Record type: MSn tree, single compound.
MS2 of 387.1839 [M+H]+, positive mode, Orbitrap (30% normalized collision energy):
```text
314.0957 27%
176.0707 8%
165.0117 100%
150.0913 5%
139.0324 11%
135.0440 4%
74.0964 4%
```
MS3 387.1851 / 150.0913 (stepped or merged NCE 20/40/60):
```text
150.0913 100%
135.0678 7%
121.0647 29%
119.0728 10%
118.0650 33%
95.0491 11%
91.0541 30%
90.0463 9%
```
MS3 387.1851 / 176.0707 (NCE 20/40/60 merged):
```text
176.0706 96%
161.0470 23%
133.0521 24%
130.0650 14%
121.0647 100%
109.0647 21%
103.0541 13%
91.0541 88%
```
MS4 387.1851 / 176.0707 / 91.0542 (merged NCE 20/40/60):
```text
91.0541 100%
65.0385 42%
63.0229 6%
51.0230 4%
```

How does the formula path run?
C20H27N4O2S+, minus C11H15N3OS gives C9H12NO+
C20H27N4O2S+, minus C10H17N3S gives C10H10NO2+, minus C3H3NO2 gives C7H7+
What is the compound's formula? C20H26N4O2S
Structure, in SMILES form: CCN(CC)C(CNC(=O)c1sc2nccn2c1C)c1cccc(OC)c1
